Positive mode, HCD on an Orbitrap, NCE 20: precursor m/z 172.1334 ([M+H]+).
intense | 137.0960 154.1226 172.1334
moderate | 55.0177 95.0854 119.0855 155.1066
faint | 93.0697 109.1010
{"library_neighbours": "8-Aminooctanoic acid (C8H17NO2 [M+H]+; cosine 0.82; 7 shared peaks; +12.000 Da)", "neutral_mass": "171.1259", "formula": "C9H17NO2", "name": "gabapentin", "smiles": "O=C(O)CC1(CN)CCCCC1"}
